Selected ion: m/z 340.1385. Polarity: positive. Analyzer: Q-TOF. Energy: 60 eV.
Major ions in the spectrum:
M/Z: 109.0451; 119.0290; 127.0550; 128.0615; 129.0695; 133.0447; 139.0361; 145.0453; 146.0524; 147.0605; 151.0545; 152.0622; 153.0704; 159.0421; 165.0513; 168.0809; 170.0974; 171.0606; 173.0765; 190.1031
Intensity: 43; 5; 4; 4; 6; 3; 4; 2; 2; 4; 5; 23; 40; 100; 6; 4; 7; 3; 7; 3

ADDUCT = [M+H]+
NEUTRAL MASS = 339.1307
PRECURSOR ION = C15H17F3N5O+
FRAGMENTS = 173.0765 C12H10F+, 165.0513 C10H7F2+, 159.0421 C8H6F3+, 129.0695 C10H9+, 109.0451 C7H6F+
FORMULA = C15H16F3N5O
RDBE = 9
GROUPS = amide, benzene ring, trifluoromethyl
SMILES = O=C(Cn1cnnn1)NC1CCCC1c1ccccc1C(F)(F)F
